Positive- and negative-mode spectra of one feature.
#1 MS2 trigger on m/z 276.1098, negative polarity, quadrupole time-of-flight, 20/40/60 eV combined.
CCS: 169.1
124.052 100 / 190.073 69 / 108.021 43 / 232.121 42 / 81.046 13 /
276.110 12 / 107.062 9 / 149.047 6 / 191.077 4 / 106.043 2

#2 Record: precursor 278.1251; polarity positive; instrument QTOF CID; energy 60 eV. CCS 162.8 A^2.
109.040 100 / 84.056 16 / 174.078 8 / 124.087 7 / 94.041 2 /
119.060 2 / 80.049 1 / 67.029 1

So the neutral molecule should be 277.1171 from 276.1098 as [M-H]-, 277.1178 from 278.1251 as [M+H]+.
FORMULA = C12H15N5O3
FRAGMENTS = from the [M-H]- precursor, 232.121 C11H14N5O-, 190.073 C8H8N5O-, 124.052 C5H6N3O-, 108.021 C4H2N3O-, 81.046 C4H5N2-
SMILES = Cc1cc(C(=O)Nc2ccn(C(C)(C)C(=O)O)n2)n[nH]1
